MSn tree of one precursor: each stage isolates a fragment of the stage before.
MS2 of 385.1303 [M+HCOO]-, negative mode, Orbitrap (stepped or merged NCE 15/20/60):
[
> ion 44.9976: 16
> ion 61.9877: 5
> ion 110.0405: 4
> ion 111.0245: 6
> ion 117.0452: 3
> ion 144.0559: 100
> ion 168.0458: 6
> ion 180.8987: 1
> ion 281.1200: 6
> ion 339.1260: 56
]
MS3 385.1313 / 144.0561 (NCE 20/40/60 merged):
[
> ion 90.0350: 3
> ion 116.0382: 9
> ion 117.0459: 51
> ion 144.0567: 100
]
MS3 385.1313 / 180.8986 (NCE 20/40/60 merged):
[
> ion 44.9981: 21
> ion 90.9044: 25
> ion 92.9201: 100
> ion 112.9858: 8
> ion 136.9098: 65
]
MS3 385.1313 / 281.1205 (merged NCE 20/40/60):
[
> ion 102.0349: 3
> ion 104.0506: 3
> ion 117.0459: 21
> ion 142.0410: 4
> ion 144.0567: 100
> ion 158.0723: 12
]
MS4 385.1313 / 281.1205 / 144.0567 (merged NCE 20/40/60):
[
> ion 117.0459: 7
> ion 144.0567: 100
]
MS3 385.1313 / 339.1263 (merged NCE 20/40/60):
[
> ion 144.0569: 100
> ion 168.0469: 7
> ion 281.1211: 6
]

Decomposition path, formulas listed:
C19H18FN4O4-, minus C11H12FNO4 gives C8H6N3-
C19H18FN4O4-, minus CH2O2 gives C18H16FN4O2-
{"formula": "C18H17FN4O2", "smiles": "C(CNC(=O)COc1ccc(F)cc1)n1cc(-c2ccncc2)cn1"}
